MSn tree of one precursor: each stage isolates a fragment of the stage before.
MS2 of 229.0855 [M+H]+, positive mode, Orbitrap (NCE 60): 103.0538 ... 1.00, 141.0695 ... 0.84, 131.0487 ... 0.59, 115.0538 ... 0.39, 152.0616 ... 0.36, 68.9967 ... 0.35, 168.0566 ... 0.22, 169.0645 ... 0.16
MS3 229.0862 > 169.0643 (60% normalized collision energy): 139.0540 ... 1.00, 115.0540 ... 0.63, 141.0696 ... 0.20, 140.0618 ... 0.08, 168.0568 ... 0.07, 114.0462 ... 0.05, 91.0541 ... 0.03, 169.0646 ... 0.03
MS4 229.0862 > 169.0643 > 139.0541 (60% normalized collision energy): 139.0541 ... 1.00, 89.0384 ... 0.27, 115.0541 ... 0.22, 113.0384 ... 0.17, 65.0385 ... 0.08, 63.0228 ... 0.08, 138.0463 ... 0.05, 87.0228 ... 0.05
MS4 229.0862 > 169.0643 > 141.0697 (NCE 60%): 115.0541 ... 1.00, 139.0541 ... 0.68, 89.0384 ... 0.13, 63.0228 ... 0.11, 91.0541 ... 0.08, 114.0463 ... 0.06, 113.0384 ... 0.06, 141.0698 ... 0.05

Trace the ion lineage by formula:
C14H13O3+ -(C2H4O2)-> C12H9O+ -(CH2O)-> C11H7+
C14H13O3+ -(C2H4O2)-> C12H9O+ -(CO)-> C11H9+
What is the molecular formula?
C14H12O3
NPClassifier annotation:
Shikimates and Phenylpropanoids / Styrylpyrones / Kavalactones and derivatives
Proposed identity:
Desmethoxyyangonin
Canonical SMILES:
COc1cc(C=Cc2ccccc2)oc(=O)c1
Organism(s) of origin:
Piper methysticum, Piper majusculum, Alpinia zerumbet, Lindera umbellata, among others
